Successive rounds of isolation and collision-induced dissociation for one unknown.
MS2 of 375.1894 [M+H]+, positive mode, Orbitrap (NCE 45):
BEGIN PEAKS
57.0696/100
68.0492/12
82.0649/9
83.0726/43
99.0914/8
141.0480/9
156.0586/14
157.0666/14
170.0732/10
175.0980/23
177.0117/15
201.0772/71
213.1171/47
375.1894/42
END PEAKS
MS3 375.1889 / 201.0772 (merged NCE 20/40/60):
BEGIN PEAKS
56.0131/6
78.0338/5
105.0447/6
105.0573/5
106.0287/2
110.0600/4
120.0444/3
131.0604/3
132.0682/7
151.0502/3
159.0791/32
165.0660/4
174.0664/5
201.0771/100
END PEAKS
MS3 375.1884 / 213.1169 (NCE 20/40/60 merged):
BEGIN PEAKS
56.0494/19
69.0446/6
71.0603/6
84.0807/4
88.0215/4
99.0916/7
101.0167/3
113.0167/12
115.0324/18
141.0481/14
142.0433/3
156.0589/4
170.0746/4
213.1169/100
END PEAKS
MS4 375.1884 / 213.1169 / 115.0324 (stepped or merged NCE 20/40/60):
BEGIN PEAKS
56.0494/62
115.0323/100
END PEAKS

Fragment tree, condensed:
C16H31N4O2S2+, minus C7H14O2S gives C9H17N4S+, minus C5H10N2 gives C4H7N2S+
FORMULA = C16H30N4O2S2
SMILES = CCc1nsc(N2CCCN(S(=O)(=O)CCCC(C)(C)C)CC2)n1
